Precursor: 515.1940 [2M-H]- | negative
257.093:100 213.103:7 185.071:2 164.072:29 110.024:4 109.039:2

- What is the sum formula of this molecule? C14H14N2O3
- Major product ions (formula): 257.093 C14H13N2O3-, 213.103 C13H13N2O-, 164.072 C9H10NO2-
- Contained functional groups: carboxylic acid, amide, benzene ring
- Write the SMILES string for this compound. O=C(O)CCc1ccc(NC(=O)c2ccc[nH]2)cc1
- Instrument: Bruker timsTOF Pro 2
- Collision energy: 40 eV
- Collision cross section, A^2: 218.7
